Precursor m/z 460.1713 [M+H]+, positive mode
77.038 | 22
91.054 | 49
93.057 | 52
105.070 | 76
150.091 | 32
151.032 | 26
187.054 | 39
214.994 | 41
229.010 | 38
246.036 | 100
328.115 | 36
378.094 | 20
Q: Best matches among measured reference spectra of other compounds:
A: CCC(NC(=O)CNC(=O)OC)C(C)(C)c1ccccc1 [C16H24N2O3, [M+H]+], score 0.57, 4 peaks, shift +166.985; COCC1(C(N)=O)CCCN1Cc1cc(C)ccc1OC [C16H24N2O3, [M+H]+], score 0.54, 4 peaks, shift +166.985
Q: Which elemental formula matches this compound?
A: C23H29N3O3S2
Q: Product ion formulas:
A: 328.115 C14H22N3O2S2+, 246.036 C8H12N3O2S2+, 229.010 C8H9N2O2S2+, 214.994 C7H7N2O2S2+, 187.054 C7H11N2O2S+, 105.070 C8H9+, 93.057 C6H7N+, 91.054 C7H7+
Q: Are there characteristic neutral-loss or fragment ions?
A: 91.054 = benzyl/tropylium; 77.038 = phenyl
Q: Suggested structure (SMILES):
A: CN(C1CCCCC1)S(=O)(=O)c1ccc(NC(=S)NC(=O)CCc2ccccc2)cc1
Q: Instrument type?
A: Orbitrap ID-X, MSn scans merged into one pseudo-MS2
Q: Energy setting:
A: stepped or merged NCE 20/30/40/60
